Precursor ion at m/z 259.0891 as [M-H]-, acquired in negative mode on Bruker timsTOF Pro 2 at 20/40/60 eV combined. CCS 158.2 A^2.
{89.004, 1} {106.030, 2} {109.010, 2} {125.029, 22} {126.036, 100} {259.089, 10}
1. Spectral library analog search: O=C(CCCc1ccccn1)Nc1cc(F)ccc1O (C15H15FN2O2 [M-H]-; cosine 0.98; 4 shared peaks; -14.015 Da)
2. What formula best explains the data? C14H13FN2O2
3. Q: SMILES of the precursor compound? c1cccnc1CCC(=O)Nc1cc(F)ccc1O
